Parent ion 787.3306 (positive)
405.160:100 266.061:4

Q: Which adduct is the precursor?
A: [2M+Na]+
Q: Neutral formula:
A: C19H24F2N2O4
Q: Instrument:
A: Bruker timsTOF Pro 2
Q: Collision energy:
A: 20/40/60 eV combined
Q: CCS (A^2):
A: 271.6
